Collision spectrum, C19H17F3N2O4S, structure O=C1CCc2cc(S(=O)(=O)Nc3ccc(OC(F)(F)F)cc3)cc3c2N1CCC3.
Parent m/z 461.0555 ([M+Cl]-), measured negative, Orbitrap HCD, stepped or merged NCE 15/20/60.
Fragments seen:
84.9901:32 175.0256:5 176.0323:12 250.0535:56 356.0838:7 425.0789:100
